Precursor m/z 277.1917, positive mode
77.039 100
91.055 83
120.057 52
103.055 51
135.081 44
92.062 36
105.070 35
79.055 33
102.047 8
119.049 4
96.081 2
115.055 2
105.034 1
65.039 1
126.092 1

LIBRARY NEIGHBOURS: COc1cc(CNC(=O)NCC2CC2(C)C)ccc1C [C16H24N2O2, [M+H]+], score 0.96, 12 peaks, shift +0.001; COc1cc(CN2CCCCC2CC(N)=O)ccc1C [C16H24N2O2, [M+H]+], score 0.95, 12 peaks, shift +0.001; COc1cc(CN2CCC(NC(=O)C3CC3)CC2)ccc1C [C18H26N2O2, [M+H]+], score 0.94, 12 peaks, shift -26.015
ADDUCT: [M+H]+
FORMULA: C16H24N2O2
DIAGNOSTIC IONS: 91.055 = benzyl/tropylium, 77.039 = phenyl
GROUPS: amide; methoxy; tertiary amine; benzene ring; piperidine
SMILES: COc1cc(CN2CCCC(CC(N)=O)C2)ccc1C
INSTRUMENT: Bruker timsTOF Pro 2
COLLISION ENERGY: 60 eV
CCS: 170.8
